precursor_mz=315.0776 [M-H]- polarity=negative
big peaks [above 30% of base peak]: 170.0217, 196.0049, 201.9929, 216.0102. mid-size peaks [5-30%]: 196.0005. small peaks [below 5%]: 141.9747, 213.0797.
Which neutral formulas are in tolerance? C14H15F3N2OS (-2.7 ppm), C16H19ClF2S (-4.8 ppm), C11H16F4N2O2S (-6.3 ppm), C13H14F2N2O5 (-7.0 ppm); 71 CHNOPSFCl formulas within 10 ppm. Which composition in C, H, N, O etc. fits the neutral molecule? C14H15F3N2OS. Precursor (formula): C14H14F3N2OS-. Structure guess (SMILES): CC(C)(C)NC(=O)CSc1ccc(C#N)c(C(F)(F)F)c1. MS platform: Bruker timsTOF Pro 2. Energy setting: 40 eV. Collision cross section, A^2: 178.7.
